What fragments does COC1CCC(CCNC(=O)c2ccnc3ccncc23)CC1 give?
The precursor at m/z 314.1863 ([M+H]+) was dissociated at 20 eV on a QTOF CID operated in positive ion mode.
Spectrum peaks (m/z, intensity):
MZ = 109.1015; 157.0403; 174.0667; 186.0671; 282.1606; 314.1869
intensity = 6; 6; 41; 4; 69; 100
CCS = 172.6
